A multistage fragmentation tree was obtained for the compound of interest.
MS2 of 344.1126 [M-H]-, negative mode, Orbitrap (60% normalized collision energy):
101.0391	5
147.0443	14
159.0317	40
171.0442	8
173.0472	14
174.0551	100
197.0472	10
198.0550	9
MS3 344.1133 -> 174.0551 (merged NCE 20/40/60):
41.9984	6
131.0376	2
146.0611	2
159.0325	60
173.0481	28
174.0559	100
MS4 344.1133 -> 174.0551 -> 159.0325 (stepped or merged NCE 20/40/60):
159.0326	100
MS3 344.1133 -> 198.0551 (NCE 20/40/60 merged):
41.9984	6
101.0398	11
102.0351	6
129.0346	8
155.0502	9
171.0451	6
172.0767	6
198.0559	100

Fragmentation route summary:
C18H18NO6- -(C8H10O4)-> C10H8NO2- -(CH3)-> C9H5NO2-
C18H18NO6- -(C6H10O4)-> C12H8NO2-
Elemental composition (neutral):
C18H19NO6
Report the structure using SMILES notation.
CC1=C(C(=O)OCC2CCCO2)C2(O)C(=O)c3ccccc3C2(O)N1
